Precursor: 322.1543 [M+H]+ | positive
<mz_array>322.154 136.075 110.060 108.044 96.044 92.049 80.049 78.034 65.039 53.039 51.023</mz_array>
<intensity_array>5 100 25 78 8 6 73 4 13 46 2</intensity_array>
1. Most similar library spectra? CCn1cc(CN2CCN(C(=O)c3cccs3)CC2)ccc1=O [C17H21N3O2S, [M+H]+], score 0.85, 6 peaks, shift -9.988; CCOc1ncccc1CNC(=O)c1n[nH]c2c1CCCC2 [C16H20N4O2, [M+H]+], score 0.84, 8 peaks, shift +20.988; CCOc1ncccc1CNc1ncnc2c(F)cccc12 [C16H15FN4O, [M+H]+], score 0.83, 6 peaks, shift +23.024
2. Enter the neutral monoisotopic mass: 321.1477
3. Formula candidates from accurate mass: C11H20F5N3O2 (-1.7 ppm), C19H19N3O2 (-2.2 ppm), C11H21ClFN7O (-3.1 ppm), C12H19N9S (-4.3 ppm); 16 CHNOPSFCl formulas within 5 ppm
4. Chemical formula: C19H19N3O2
5. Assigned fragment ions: 136.075 C8H10NO+, 110.060 C6H8NO+, 108.044 C6H6NO+, 96.044 C5H6NO+, 80.049 C5H6N+
6. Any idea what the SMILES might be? CCOc1ncccc1CN(C)C(=O)c1ccc2ccccc2n1
7. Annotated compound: N-[(2-ETHOXYPYRIDIN-3-YL)METHYL]-N-METHYLQUINOLINE-2-CARBOXAMIDE
8. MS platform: Orbitrap ID-X, MSn scans merged into one pseudo-MS2
9. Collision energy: NCE 15/20/40/60 merged
